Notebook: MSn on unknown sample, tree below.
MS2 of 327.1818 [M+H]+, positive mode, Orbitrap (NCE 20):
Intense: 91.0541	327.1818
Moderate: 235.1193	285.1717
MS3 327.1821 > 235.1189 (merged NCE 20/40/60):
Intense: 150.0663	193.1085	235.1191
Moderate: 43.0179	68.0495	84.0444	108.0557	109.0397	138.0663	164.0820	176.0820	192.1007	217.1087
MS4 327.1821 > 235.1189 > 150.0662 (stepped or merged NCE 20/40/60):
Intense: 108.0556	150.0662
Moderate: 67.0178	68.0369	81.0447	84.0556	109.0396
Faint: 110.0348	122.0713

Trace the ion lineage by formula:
C18H23N4O2+ -(C7H8)-> C11H15N4O2+ -(C4H7NO)-> C7H8N3O+
{"formula": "C18H22N4O2", "smiles": "CC(=O)N1CCN(c2nc(C)cc(OCc3ccccc3)n2)CC1"}
